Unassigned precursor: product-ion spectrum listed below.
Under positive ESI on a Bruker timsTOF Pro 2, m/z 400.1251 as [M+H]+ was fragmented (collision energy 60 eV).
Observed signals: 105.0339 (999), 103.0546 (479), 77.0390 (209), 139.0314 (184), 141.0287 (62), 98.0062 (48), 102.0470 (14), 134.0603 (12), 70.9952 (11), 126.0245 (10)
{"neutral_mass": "399.1172", "precursor_ion": "C21H23ClN3OS+", "fragments": "139.0314 C8H8Cl+, 105.0339 C7H5O+, 103.0546 C8H7+, 98.0062 C4H4NS+, 77.0390 C6H5+", "diagnostic_ions": "105.0339 = benzoyl; 77.0390 = phenyl", "formula": "C21H22ClN3OS", "rdbe": "12", "groups": "amide; tertiary amine; benzene ring; thiazole; aryl chloride", "smiles": "c1cccc(Cl)c1C(C)N(C)Cc1csc(CNC(=O)c2ccccc2)n1"}
